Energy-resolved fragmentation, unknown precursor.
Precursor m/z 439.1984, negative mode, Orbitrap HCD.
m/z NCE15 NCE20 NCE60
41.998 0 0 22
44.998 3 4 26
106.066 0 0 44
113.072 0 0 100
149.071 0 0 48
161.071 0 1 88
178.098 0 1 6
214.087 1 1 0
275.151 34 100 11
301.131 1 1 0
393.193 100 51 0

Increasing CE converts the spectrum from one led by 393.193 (C22H25N4O3-) to one led by 113.072 (C5H9N2O-).
{"adduct": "[M+HCOO]-", "fragments": "393.193 C22H25N4O3-, 275.151 C14H19N4O2-, 161.071 C9H9N2O-, 149.071 C8H9N2O-, 113.072 C5H9N2O-, 106.066 C7H8N-, 41.998 CNO-", "formula": "C22H26N4O3", "smiles": "C(=O)(CCNC(=O)C1CCCN1C(=O)Cc1ccccc1)NCc1cccnc1"}
